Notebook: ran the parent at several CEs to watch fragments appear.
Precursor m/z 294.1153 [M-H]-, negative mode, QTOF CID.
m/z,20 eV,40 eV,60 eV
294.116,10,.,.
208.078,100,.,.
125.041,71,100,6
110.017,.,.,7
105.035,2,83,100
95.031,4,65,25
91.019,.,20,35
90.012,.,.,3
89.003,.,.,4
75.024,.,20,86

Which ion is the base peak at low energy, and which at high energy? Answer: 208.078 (C11H11FNO2-) and 105.035 (C7H5O-), respectively.
Question: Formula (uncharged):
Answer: C15H18FNO4
Question: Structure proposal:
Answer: COc1cccc(C(=O)N(CC(C)C(=O)O)C2CC2)c1F
